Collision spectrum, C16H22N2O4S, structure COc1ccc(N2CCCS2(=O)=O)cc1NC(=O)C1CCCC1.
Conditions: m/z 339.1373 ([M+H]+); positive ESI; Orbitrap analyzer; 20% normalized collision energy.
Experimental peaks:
339.137	158
243.080	999
97.064	214
69.070	398
